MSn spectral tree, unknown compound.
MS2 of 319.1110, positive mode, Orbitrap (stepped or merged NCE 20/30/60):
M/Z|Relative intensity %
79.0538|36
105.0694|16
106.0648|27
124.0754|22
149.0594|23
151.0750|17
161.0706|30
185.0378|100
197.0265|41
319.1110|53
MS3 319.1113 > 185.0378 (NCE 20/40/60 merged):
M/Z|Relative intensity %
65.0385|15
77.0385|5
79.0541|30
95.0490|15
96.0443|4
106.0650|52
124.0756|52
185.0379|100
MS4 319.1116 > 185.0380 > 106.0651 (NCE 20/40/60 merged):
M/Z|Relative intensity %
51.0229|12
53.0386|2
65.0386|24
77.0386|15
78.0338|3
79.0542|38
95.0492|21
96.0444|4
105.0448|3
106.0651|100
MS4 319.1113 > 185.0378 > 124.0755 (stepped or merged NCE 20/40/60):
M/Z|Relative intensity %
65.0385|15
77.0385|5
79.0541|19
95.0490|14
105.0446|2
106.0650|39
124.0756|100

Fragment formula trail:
C16H19N2O3S+ -(C9H10O)-> C7H9N2O2S+ -(HNO2S)-> C7H8N+
Question: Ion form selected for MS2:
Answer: [M+H]+
Question: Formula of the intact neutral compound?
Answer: C16H18N2O3S
Question: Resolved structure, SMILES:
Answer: Cc1cccnc1CNS(=O)(=O)c1ccc2c(c1)CC(C)O2
